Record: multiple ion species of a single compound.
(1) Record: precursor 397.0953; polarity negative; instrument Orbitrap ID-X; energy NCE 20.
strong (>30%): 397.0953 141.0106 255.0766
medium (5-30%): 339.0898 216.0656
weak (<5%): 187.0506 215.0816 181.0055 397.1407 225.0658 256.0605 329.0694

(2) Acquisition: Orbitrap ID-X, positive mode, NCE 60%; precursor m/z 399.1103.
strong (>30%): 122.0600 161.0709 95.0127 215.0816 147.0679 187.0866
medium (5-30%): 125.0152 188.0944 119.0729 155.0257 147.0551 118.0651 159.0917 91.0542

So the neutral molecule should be 398.1026 from 397.0953 as [M-H]-, 398.1030 from 399.1103 as [M+H]+.
{"formula": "C21H19ClN2O4", "fragments": "from the [M+H]+ precursor, 215.0816 C12H11N2O2+, 187.0866 C11H11N2O+, 161.0709 C9H9N2O+, 125.0152 C7H6Cl+, 95.0127 C5H3O2+", "smiles": "Cc1ccc(NC(=O)c2ccco2)cc1NC(=O)COc1ccc(Cl)cc1C"}
